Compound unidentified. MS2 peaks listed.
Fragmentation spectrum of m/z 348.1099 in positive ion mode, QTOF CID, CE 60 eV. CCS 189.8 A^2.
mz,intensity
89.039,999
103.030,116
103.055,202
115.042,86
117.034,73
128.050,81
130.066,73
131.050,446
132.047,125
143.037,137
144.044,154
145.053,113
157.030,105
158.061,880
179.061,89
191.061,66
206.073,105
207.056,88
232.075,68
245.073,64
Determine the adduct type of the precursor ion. [M+H]+. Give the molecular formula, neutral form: C18H13N5O3. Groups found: amide; benzene ring; pyridine. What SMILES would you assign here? Cn1c(-c2nc(-c3ccc(C(N)=O)nc3)no2)cc2ccccc2c1=O.
